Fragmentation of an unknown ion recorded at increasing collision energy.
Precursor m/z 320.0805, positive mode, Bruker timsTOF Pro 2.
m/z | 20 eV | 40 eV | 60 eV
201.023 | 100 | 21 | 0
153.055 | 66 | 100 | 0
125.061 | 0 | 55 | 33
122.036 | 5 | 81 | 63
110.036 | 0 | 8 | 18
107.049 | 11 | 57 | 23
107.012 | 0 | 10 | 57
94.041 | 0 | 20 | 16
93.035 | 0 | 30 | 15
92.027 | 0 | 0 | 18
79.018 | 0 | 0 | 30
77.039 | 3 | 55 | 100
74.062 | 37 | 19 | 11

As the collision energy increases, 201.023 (C8H9O4S+) gives way to 77.039 (C6H5+) as the dominant ion.
{"adduct": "[M+H]+", "fragments": "201.023 C8H9O4S+; 125.061 C7H9O2+; 122.036 C7H6O2+; 107.049 C7H7O+; 94.041 C6H6O+; 93.035 C6H5O+; 92.027 C6H4O+; 77.039 C6H5+", "formula": "C12H17NO7S", "name": "2-(2,4-dimethoxybenzenesulfonamido)-3-methoxypropanoic acid", "smiles": "COCC(NS(=O)(=O)c1ccc(OC)cc1OC)C(=O)O"}
